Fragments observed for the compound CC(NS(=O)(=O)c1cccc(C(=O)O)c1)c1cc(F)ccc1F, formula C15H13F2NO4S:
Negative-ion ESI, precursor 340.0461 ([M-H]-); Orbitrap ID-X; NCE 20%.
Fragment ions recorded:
mz,intensity,formula
79.981,4,H2NO2S-
113.021,3,C6H3F2-
141.001,3,
156.012,89,
182.027,16,
220.024,11,
296.056,100,C14H12F2NO2S-
340.046,73,C15H12F2NO4S-
